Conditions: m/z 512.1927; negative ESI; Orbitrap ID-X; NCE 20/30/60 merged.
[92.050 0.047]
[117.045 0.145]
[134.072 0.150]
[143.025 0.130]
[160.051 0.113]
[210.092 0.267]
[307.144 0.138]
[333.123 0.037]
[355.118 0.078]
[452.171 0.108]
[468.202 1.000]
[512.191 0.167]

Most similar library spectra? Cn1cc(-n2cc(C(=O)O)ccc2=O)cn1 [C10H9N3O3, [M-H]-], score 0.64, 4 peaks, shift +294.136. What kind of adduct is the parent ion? [M-H]-. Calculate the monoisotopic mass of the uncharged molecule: 513.2012. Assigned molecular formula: C28H27N5O5. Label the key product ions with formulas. 468.202 C27H26N5O3-, 452.171 C26H22N5O3-, 307.144 C19H19N2O2-, 210.092 C14H12NO-, 160.051 C8H6N3O-, 143.025 C8H3N2O-, 134.072 C7H8N3-, 117.045 C7H5N2-. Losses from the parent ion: CO2 (carbon dioxide) to 468.202. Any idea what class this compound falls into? Benzenoids > Benzene and substituted derivatives > Anilides. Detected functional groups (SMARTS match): carboxylic acid; amide; methoxy; benzene ring; pyridine. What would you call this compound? Avoralstat. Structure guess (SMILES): O=C(Nc1ccc(C(=N)N)cc1)c1cc(C=C)c(OC)cc1-c1ccc(C(=O)NCC2CC2)nc1C(=O)O.
